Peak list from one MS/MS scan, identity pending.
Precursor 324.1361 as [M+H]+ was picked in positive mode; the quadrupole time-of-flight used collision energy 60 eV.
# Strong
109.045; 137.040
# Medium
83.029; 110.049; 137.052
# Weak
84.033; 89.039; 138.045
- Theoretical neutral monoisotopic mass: 323.1281
- Looking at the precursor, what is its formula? C15H19FN3O4+
- Note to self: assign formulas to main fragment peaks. 137.040 C8H6FO+, 109.045 C7H6F+
- Which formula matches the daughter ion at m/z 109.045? C7H6F+
- Loss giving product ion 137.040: C7H13N3O3
- Structurally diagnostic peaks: 109.045 = fluorobenzyl
- From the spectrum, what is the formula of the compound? C15H18FN3O4
- How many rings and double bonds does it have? 8
- Groups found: amide; methoxy; benzene ring; pyrrolidine; aryl fluoride
- Annotated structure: COC1CN(C(=O)c2ccc(F)c(C)c2)CC1NC(=O)C(N)=O
